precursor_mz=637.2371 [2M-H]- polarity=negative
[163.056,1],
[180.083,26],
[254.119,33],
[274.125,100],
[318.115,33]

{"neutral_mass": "319.1220", "formula": "C17H18FNO4", "precursor_ion": "C34H35F2N2O8-", "rdbe": "9", "smiles": "Cc1cc(CNC(=O)C(C)Cc2cccc(F)c2)oc1C(=O)O", "instrument": "Bruker timsTOF Pro 2", "collision_energy": "40 eV", "ccs": "241.4"}
